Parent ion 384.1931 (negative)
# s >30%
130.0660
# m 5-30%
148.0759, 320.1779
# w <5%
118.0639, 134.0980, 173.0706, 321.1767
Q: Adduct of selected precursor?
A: [M+HCOO]-
Q: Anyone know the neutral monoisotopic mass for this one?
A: 339.1947
Q: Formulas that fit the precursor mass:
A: C11H27FN7O2P (+0.3 ppm), C20H25N3O2 (+0.6 ppm), C10H23F2N9O2 (+1.8 ppm), C15H28F3N3S (-2.1 ppm), C12H30ClN7S (-6.8 ppm); 28 CHNOPSFCl formulas within 10 ppm
Q: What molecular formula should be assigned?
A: C20H25N3O2
Q: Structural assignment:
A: CC(C)C(CNC(=O)NC1c2ccccc2CC1O)c1cccnc1
Q: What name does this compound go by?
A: 3-[(1R,2S)-2-hydroxy-2,3-dihydro-1H-inden-1-yl]-1-[3-methyl-2-(pyridin-3-yl)butyl]urea
Q: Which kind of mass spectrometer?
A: Bruker timsTOF Pro 2
Q: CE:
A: 40 eV
Q: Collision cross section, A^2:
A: 205.5
